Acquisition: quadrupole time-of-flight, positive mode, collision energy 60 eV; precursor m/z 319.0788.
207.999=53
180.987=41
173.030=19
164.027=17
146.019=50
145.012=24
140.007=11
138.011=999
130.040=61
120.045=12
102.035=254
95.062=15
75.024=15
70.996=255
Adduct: [M+H]+
Candidate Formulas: C18H8F2N4 (-0.6 ppm), C9H11FN6O6 (-2.8 ppm), C15H15ClN4S (+2.9 ppm), C11H14F4O6 (-3.5 ppm), C11H14N2O9 (+5.0 ppm); 81 CHNOPSFCl formulas within 10 ppm
Formula: C15H15ClN4S
Fragments: 207.999 C10H7ClNS+
Smiles: n1c(CNCCn2cccn2)csc1-c1ccccc1Cl
